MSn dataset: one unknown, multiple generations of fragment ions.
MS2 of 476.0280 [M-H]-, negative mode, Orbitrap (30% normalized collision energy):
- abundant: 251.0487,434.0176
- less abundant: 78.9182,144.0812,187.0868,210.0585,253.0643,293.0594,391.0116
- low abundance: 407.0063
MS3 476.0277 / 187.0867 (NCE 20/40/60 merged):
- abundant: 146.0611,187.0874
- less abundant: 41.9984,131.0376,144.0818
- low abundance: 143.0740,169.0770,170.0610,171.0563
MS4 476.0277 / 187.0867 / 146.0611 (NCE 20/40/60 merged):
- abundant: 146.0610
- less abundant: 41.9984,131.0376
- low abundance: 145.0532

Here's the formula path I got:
C20H19BrN3O4S-, minus C9H8BrNO3S gives C11H11N2O-, minus C2H3N gives C9H8NO-
Q: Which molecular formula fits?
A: C20H20BrN3O4S
Q: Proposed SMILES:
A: CC(=O)Nc1onc(C)c1-c1ccc(C)c(S(=O)(=O)NCc2ccc(Br)cc2)c1
Q: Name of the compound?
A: N-[4-(3-{[(4-BROMOPHENYL)METHYL]SULFAMOYL}-4-METHYLPHENYL)-3-METHYL-1,2-OXAZOL-5-YL]ACETAMIDE
